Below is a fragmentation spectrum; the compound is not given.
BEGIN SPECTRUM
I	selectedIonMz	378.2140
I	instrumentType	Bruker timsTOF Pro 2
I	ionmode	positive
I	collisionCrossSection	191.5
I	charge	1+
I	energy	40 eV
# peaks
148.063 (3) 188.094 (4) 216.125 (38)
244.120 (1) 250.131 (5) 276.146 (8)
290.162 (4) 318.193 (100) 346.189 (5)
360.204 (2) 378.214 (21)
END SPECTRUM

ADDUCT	[M+H]+
FORMULA	C18H27N5O4
SMILES	COC(=O)C1(C)CCCN(c2ncnc3c2ncn3CC(C)(CO)CO)C1
